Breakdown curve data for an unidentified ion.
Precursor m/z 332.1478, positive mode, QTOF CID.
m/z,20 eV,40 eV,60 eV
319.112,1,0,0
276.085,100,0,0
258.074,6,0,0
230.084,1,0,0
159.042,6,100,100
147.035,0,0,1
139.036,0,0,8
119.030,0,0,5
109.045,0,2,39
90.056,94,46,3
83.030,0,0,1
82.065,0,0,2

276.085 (C12H13F3NO3+) rules the low-energy spectrum, and 159.042 (C8H6F3+) rules the high-energy one.
{"adduct": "[M+H]+", "fragments": "276.085 C12H13F3NO3+, 159.042 C8H6F3+, 109.045 C7H6F+, 90.056 C3H8NO2+", "formula": "C16H20F3NO3", "smiles": "O(C(=O)CN(C)C(=O)Cc1ccc(C(F)(F)F)cc1)C(C)(C)C", "name": "tert-butyl 2-{N-methyl-2-[4-(trifluoromethyl)phenyl]acetamido}acetate"}
